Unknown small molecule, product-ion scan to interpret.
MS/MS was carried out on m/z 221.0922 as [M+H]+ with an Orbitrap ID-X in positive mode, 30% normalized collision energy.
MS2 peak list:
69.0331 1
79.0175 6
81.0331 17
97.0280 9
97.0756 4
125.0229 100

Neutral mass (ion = [M+H]+): 221.0922 - 1.0073 = 220.0849 Da.
We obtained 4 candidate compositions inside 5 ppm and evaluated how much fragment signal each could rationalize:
C11H12N2O3 +0.6 ppm, 100%
C9H14F2N2S +1.6 ppm, 76%
C6H13ClN6O +4.5 ppm, 96%
C8H13FN2O4 -4.6 ppm, 23%
Since C11H12N2O3 explains more fragment intensity than any rival, it was chosen (+0.6 ppm, RDBE 7).
Taking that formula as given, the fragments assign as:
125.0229 C6H5O3+, loss of C5H8N2
97.0756 C5H9N2+, loss of C6H4O3
97.0280 C5H5O2+, loss of C6H8N2O
81.0331 C5H5O+, loss of C6H8N2O2
79.0175 C5H3O+, loss of C6H10N2O2
Identified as n1c(C)cc(C)n1Cc1ccc(C(=O)O)o1 (molecular formula C11H12N2O3).
